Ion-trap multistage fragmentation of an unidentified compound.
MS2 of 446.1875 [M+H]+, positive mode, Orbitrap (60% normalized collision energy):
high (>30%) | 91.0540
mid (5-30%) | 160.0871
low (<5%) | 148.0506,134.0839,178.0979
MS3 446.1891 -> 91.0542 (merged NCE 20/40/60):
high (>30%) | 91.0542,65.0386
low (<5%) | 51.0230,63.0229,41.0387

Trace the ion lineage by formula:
C26H25FN3O3+ -(C19H18FN3O3)-> C7H7+
- Which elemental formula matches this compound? C26H24FN3O3
- Molecular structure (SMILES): O=C(O)c1cnc(CN(Cc2ccc(F)cc2)Cc2ccc(OCc3ccccc3)cc2)[nH]1
